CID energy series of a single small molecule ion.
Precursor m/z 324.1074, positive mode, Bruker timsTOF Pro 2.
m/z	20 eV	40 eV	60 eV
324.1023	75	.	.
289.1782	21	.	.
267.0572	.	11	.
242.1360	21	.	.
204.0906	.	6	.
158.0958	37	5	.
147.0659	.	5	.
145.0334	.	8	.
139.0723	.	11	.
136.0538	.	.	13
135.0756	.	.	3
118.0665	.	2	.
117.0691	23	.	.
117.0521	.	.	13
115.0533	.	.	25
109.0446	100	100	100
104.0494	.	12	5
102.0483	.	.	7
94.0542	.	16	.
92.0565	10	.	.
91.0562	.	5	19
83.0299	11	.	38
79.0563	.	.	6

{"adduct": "[M+H]+", "formula": "C16H18FNO3S", "smiles": "O=S(=O)(Cc1cccc(F)c1)NCC(O)Cc1ccccc1"}
